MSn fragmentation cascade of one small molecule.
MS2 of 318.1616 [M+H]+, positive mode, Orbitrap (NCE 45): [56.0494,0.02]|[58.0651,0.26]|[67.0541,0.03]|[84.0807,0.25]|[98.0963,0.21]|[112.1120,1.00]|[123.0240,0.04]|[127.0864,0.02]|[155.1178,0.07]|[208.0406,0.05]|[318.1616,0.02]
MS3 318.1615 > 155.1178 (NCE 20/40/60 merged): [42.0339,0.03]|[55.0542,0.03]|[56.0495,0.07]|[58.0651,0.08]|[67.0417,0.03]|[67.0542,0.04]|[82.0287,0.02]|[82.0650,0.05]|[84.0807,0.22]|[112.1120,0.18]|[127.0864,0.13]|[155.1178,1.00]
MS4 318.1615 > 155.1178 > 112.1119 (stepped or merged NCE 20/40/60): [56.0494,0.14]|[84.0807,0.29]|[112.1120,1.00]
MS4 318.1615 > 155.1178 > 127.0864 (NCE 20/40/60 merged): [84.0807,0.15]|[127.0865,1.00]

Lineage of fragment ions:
C17H21FN3O2+ -(C9H6FNO)-> C8H15N2O+ -(CHNO)-> C7H14N+
C17H21FN3O2+ -(C9H6FNO)-> C8H15N2O+ -(C2H4)-> C6H11N2O+
Q: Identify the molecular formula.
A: C17H20FN3O2
Q: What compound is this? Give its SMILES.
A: CCN1CCCC1CNC(=O)c1cc(-c2ccccc2F)on1
